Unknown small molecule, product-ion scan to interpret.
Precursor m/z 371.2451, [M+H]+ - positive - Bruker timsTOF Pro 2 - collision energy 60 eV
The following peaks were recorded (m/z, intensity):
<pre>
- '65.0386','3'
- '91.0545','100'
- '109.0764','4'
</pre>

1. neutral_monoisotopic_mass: 370.2369
2. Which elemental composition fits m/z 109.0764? C6H9N2+
3. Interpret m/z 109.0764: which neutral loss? C15H22N2O2
4. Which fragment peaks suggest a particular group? 91.0545 = benzyl/tropylium
5. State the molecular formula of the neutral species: C21H30N4O2
6. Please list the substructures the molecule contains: urea, benzene ring, morpholine, pyrazole
7. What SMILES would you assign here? c1(C)c(CNC(=O)N2CC(C)OC(C)(C)C2)c(C)nn1Cc1ccccc1
